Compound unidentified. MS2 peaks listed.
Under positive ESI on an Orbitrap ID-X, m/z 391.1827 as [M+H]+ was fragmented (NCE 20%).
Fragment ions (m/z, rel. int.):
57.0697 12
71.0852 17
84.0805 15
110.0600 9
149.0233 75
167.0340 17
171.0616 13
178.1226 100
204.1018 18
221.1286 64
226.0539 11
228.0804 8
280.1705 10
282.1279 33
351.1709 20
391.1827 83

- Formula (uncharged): C21H24F2N2O3
- Enter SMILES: CC(NC(=O)N1CCC(c2ccc(O)cc2)CC1)c1cccc(OC(F)F)c1
